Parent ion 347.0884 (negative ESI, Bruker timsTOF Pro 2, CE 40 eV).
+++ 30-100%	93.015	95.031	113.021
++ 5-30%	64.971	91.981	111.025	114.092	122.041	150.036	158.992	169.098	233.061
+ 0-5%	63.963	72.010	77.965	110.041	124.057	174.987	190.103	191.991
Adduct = [M-H]-
Precursor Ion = C14H17F2N2O4S-
Fragments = 169.098 C8H13N2O2-; 158.992 C6H4FO2S-; 114.092 C6H12NO-; 113.021 C6H3F2-; 91.981 CH2NO2S-; 77.965 NO2S-; 64.971 HO2S-; 63.963 O2S-
Formula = C14H18F2N2O4S
Smiles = O=C(CNS(=O)(=O)c1c(F)cccc1F)NCC1(O)CCCC1
